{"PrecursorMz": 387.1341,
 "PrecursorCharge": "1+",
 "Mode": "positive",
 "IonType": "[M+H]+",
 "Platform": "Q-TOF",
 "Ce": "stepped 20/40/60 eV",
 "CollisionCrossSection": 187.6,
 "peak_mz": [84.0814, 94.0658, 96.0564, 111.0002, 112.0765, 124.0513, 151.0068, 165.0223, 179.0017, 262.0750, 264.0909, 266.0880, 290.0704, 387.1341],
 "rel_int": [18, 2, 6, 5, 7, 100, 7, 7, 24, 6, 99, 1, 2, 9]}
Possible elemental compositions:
C18H19ClN6O2 (+2.6 ppm), C13H25ClFN4O4P (-4.6 ppm), C15H22F4N2O3S (-4.9 ppm); 141 CHNOPSFCl formulas within 10 ppm
From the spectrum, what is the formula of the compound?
C18H19ClN6O2
Which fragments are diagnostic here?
84.0814 = tetrahydropyridinium (piperidine type)
Sum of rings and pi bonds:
12
Translate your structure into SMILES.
c1(NC(=O)N2CCCC(c3nc(-c4ccc(Cl)cc4)no3)C2)ccn(C)n1
